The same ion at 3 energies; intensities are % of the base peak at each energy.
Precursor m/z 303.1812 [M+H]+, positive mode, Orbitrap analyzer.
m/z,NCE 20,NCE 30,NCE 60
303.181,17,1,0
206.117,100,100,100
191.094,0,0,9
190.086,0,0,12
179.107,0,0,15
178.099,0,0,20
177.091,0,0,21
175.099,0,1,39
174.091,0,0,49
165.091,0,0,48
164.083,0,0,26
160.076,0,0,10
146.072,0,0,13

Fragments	206.117 C12H16NO2+; 190.086 C11H12NO2+; 179.107 C11H15O2+; 178.099 C11H14O2+; 177.091 C11H13O2+; 175.099 C11H13NO+; 174.091 C11H12NO+; 165.091 C10H13O2+
Formula	C16H22N4O2
Smiles	COc1cc2c(cc1OC)CN(Cc1nnc(C)n1C)CC2
Name	2-[(4,5-dimethyl-4H-1,2,4-triazol-3-yl)methyl]-6,7-dimethoxy-1,2,3,4-tetrahydroisoquinoline
